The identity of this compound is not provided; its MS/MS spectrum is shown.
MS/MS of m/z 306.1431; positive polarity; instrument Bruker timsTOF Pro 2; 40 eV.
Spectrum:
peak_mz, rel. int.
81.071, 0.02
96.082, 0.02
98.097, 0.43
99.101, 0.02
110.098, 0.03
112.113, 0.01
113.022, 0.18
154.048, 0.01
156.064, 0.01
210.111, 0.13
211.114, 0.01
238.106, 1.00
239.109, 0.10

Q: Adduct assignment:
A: [M+H]+
Q: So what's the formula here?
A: C13H18F3N3O2
Q: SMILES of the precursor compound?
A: O=C(COCC(F)(F)F)N1CCCCC1Cn1cccn1
